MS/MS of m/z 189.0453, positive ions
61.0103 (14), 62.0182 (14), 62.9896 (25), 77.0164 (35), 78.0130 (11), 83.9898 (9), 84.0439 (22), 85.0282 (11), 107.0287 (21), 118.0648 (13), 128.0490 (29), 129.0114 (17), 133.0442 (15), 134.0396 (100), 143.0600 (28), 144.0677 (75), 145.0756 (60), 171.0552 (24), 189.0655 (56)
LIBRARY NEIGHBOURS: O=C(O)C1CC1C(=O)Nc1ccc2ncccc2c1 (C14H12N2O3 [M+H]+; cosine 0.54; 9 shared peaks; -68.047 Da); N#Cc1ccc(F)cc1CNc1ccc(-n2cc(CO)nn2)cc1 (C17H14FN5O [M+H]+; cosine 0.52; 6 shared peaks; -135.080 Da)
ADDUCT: [M+H-H2O]+
NEUTRAL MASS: 206.0492
CANDIDATE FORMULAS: C7H11ClF4 (+0.2 ppm), C5H8ClFN6 (+1.4 ppm), C10H7FN2O2 (-2.8 ppm), C13H6N2O (+2.8 ppm)
FORMULA: C10H7FN2O2
INSTRUMENT: Orbitrap ID-X
COLLISION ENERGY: NCE 45
